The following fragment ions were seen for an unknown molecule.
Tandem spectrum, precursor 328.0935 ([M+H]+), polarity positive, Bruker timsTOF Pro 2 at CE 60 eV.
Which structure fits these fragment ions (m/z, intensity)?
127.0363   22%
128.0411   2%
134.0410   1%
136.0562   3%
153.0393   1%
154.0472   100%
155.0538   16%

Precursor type [M+H]+; M(neutral) = 328.0935 - 1.0073 = 327.0862 Da.
formula_candidates=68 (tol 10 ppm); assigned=C14H15F2N3O2S; error=+2.8 ppm; rdbe=8
Fragment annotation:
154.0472 C8H6F2N+, loss of C6H10N2O2S
127.0363 C7H5F2+, loss of C7H11N3O2S
The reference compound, O=S(=O)(c1cn(C(C)C)cn1)N1CCc2c(F)cc(F)cc21, has the formula C14H15F2N3O2S.
